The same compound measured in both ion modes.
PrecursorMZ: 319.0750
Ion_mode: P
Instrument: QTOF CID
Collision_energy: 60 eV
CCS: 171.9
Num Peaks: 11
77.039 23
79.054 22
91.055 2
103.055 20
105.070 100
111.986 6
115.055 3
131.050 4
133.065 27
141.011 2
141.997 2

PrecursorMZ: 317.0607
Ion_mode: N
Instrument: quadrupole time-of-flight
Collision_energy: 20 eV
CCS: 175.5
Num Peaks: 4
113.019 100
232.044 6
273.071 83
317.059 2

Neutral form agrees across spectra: 318.0677 from 319.0750 as [M+H]+, 318.0680 from 317.0607 as [M-H]-.
{"formula": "C15H14N2O4S", "fragments": "from the [M-H]- precursor, 273.071 C14H13N2O2S-; 113.019 C4H5N2S-", "smiles": "O=C(O)c1csc(CNC(=O)C2CCOc3ccccc32)n1", "name": "2-{[(3,4-dihydro-2H-1-benzopyran-4-yl)formamido]methyl}-1,3-thiazole-4-carboxylic acid"}
